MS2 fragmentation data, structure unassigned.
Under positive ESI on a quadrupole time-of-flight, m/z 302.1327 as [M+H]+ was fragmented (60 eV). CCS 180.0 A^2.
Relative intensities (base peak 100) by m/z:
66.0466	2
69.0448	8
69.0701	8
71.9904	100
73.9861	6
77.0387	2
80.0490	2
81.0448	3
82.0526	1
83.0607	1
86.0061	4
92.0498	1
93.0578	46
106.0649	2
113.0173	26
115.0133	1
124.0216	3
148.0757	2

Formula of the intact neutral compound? C16H19N3OS
Which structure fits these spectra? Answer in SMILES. Cn1ccnc1Sc1ccc(NC(=O)C2CCCC2)cc1
Name: N-{4-[(1-methyl-1H-imidazol-2-yl)sulfanyl]phenyl}cyclopentanecarboxamide
